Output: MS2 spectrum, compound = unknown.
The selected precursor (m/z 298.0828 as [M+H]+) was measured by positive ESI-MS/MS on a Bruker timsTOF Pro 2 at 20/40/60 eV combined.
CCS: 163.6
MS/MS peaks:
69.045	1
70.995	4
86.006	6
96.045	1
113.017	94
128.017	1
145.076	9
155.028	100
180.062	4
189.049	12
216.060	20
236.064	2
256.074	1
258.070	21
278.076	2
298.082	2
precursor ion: C13H14F2N3OS+
fragments: 258.070 C13H12N3OS+, 189.049 C10H9N2S+, 155.028 C6H7N2OS+, 113.017 C4H5N2S+, 86.006 C3H4NS+
formula: C13H13F2N3OS
rdbe: 8
groups: amide, aniline nitrogen, benzene ring, thiazole
smiles: CC(=O)Nc1nc(CNc2cccc(C(F)F)c2)cs1
